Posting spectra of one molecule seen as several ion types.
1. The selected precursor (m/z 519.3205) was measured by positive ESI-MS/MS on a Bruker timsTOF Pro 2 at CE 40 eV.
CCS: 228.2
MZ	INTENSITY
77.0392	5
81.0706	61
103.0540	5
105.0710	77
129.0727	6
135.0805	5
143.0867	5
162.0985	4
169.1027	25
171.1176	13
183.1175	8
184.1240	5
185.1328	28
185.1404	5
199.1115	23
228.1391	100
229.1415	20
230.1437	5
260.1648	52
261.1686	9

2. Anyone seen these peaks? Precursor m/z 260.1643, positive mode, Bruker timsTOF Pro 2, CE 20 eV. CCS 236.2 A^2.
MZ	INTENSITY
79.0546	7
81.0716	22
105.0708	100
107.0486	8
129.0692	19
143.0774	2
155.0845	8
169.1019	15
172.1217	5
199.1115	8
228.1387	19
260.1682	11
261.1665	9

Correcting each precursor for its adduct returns 259.1566 from 519.3205 as [2M+H]+, 259.1570 from 260.1643 as [M+H]+.
formula: C16H21NO2
fragments: from the [2M+H]+ precursor, 260.1648 C16H22NO2+; 228.1391 C15H18NO+; 199.1115 C14H15O+; 105.0710 C8H9+; 81.0706 C6H9+
smiles: COCc1cccc(CNC(=O)CC2C=CCC2)c1
